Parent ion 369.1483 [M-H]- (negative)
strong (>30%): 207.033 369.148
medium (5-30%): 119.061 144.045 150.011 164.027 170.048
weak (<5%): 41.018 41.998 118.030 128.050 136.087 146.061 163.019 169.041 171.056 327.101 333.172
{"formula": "C20H23ClN4O", "neutral_losses": "C3H6 (propene) to 327.101", "diagnostic_ions": "41.998 = cyanate", "smiles": "CC(C)n1cc2c(n1)C(NC(=O)Cc1c[nH]c3cccc(Cl)c13)CCC2", "instrument": "Orbitrap ID-X, MSn scans merged into one pseudo-MS2", "collision_energy": "merged NCE 20/40/45/60"}
